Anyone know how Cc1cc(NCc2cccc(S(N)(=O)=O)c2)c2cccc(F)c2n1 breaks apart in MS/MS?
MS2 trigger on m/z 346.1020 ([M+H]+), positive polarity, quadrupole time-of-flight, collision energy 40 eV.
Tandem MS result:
{"ms2": [[77.040, 0.053], [79.056, 0.109], [91.055, 0.027], [106.066, 0.074], [149.064, 0.058], [170.028, 0.717], [176.075, 0.733], [177.082, 0.361], [189.083, 0.049], [225.083, 0.028], [245.108, 0.022], [250.092, 0.026], [265.114, 0.095], [266.122, 0.387], [346.103, 1.000]]}
